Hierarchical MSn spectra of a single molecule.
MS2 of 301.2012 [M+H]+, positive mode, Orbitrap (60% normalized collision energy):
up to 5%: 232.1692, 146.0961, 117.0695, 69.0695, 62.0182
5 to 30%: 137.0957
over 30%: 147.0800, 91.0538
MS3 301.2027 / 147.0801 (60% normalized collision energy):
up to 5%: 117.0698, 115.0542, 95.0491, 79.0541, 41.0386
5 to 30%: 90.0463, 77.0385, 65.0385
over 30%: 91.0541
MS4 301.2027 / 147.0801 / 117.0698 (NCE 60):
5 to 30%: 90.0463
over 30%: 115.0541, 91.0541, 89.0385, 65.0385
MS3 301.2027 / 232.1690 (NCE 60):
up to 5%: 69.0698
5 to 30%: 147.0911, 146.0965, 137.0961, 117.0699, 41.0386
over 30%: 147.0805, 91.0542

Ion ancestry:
C17H25N4O+, minus C7H14N4 gives C10H11O+, minus CH2O gives C9H9+
C17H25N4O+, minus C2H3N3 gives C15H22NO+
Which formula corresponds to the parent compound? C17H24N4O. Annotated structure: CCCc1ccc(C(=O)NC(Cn2ccnn2)C(C)C)cc1.
